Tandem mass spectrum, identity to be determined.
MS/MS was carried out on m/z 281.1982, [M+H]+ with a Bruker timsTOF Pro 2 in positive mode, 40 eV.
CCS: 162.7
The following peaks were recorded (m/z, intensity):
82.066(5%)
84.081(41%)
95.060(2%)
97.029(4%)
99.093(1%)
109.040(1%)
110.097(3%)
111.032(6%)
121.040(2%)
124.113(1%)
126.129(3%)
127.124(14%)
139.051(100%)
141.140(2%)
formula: C14H24N4O2
smiles: CC1CN(C(C)C)CC1NCc1cc(C(=O)O)nn1C
